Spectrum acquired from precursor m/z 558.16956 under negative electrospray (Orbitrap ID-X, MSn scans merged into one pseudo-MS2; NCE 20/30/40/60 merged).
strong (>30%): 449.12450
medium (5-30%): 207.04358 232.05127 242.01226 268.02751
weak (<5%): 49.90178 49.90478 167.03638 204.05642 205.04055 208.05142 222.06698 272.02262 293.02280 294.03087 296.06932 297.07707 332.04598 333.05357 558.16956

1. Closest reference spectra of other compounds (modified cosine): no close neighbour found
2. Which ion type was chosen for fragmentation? [M-H]-
3. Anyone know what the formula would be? C30H27ClFN5O3
4. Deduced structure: CC#CC(=NOCC1COCCN1)c1ccc2ncnc(Nc3ccc(OCc4cccc(F)c4)c(Cl)c3)c2c1
5. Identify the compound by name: Epertinib
